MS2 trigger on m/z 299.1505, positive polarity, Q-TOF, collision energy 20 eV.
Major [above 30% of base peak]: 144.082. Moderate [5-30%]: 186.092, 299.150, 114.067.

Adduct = [M+H]+
Candidate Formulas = C16H18N4O2 (+0.8 ppm), C12H23FO7 (+1.5 ppm), C16H26OS2 (+2.4 ppm), C15H22O6 (+5.3 ppm), C13H24F2O3S (+6.0 ppm); 29 CHNOPSFCl formulas within 10 ppm
Formula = C16H18N4O2
Precursor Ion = C16H19N4O2+
Smiles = CC(NC(=O)CCc1cn(C)c2ccccc12)c1ncon1
